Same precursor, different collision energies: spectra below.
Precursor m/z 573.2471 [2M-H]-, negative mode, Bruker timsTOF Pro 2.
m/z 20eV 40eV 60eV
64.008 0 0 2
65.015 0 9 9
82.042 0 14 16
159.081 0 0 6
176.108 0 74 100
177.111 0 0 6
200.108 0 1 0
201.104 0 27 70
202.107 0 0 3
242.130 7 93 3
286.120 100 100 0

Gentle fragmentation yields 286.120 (C15H16N3O3-) as the main ion, while stronger fragmentation makes 176.108 (C11H14NO-) the main ion.
Q: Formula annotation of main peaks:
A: 286.120 C15H16N3O3-, 242.130 C14H16N3O-, 176.108 C11H14NO-, 82.042 C3H4N3-
Q: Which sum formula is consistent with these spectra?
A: C15H17N3O3
Q: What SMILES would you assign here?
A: Cc1ccccc1C(C)CC(=O)Nc1cc(C(=O)O)n[nH]1
Q: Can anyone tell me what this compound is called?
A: 5-[3-(2-methylphenyl)butanamido]-1H-pyrazole-3-carboxylic acid
